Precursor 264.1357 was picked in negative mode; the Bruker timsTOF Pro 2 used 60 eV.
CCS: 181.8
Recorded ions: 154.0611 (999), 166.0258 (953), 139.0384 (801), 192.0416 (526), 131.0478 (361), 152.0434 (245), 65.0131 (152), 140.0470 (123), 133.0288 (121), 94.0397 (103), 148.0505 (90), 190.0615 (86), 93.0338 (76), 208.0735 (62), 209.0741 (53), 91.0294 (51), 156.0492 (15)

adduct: [M-H]-
formula: C13H19N3O3
smiles: COC(=O)c1cc(NC(=O)C2CC(C)(C)C2)n(C)n1
